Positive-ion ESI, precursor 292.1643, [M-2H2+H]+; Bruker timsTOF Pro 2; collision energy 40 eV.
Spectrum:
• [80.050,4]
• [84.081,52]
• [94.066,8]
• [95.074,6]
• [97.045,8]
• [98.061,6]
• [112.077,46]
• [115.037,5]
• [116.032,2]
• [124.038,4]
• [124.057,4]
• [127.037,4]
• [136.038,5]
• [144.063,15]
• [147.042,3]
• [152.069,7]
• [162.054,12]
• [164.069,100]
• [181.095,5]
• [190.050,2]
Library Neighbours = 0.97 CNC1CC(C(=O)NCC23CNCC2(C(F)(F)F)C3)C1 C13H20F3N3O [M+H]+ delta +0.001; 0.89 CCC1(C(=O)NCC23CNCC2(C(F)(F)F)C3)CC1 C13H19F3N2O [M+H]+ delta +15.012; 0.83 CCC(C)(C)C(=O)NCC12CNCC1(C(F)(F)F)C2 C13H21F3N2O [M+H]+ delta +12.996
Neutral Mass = 295.1896
Formula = C15H25N3O3
Fragments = 181.095 C9H13N2O2+, 164.069 C9H10NO2+, 162.054 C9H8NO2+, 152.069 C8H10NO2+, 136.038 C7H6NO2+, 95.074 C6H9N+, 94.066 C6H8N+, 84.081 C5H10N+
Groups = amide, lactam, tertiary amine, piperidine, piperazine
Smiles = O=C1CN(C(=O)CN2CCCC(OCC3CC3)C2)CCN1
